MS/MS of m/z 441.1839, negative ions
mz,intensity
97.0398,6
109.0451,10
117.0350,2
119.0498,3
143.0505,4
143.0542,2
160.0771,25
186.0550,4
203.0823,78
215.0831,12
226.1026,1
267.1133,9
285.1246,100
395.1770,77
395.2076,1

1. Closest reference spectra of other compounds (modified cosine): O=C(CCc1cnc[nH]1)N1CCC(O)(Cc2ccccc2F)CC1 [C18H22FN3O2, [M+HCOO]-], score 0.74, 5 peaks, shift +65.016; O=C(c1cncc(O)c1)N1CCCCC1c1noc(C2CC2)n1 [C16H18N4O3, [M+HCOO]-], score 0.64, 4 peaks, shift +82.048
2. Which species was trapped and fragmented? [M+HCOO]-
3. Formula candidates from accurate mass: C18H28F4N2OS (-0.4 ppm), C23H25FN2O3 (+2.0 ppm), C17H30ClFN2O5 (+7.5 ppm); 91 CHNOPSFCl formulas within 10 ppm
4. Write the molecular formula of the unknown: C23H25FN2O3
5. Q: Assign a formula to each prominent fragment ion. 395.1770 C23H24FN2O3-, 285.1246 C16H17N2O3-, 203.0823 C11H11N2O2-
6. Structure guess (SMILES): CC(NC(=O)N1CCC(O)(Cc2ccc(F)cc2)CC1)c1cc2ccccc2o1
7. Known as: N-[(1R)-1-(1-benzofuran-2-yl)ethyl]-4-[(4-fluorophenyl)methyl]-4-hydroxypiperidine-1-carboxamide
8. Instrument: Bruker timsTOF Pro 2
9. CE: 20/40/60 eV combined
10. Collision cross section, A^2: 221.2
